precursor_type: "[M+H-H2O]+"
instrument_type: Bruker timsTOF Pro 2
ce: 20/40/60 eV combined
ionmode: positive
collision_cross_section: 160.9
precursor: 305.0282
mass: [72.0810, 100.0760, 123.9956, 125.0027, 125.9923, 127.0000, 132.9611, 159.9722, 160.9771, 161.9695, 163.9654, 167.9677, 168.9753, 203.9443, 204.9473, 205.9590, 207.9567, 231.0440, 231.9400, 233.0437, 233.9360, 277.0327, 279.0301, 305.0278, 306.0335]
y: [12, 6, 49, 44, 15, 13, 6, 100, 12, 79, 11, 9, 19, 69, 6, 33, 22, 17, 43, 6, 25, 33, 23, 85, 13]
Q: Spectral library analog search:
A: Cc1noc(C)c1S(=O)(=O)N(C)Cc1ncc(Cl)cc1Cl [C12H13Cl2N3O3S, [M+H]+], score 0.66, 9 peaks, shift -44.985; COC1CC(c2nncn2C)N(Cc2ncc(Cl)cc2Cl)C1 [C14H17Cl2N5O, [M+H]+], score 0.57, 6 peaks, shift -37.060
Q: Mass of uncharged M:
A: 322.0310
Q: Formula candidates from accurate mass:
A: C12H16Cl2N2O2S (+1.7 ppm), C10H7ClN8O3 (-4.6 ppm), C16H12F2OS2 (+5.4 ppm), C8H11F5N4S2 (-9.4 ppm); 103 CHNOPSFCl formulas within 10 ppm
Q: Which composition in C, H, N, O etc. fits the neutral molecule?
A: C12H16Cl2N2O2S
Q: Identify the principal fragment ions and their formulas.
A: 277.0327 C11H15Cl2N2S+, 231.9400 C8H4Cl2NOS+, 205.9590 C7H6Cl2NS+, 203.9443 C7H4Cl2NS+, 167.9677 C7H3ClNS+, 159.9722 C6H4Cl2N+, 123.9956 C6H3ClN+, 72.0810 C4H10N+
Q: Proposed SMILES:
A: CCN(CC)C(=O)CS(=O)Cc1ncc(Cl)cc1Cl
